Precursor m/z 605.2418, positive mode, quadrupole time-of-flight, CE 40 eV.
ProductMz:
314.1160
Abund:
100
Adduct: [2M+Na]+
Neutral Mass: 291.1259
Formula: C19H17NO2
